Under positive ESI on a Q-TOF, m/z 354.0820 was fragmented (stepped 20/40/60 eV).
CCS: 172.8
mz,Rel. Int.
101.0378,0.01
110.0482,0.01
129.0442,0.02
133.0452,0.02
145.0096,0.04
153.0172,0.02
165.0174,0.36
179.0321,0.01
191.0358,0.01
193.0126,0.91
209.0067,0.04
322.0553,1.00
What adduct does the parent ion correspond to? [M+H]+. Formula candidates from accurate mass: C16H16FNO5S (+4.0 ppm), C8H19Cl2F2N7S (-5.8 ppm), C19H15NO4S (+7.2 ppm), C14H16ClN5O2S (+9.6 ppm), C14H22ClFNO2PS (-9.7 ppm); 107 CHNOPSFCl formulas within 10 ppm. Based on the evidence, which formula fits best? C16H16FNO5S. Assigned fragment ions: 322.0553 C15H13FNO4S+, 165.0174 C9H6FS+, 145.0096 C9H5S+. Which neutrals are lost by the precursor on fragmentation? CH4O (methanol) to 322.0553. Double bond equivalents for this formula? 9. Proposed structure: COCc1c(C(=O)N2CCOCC2C(=O)O)sc2cccc(F)c12.
